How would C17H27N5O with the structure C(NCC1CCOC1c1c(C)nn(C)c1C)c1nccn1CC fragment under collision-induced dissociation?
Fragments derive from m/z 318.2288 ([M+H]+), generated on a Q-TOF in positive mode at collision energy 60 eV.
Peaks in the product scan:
[81.0449,38] C4H5N2+
[97.0773,3] C5H9N2+
[109.0767,100] C6H9N2+
[111.0926,2] C6H11N2+
[123.0911,8] C7H11N2+
CCS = 174.0
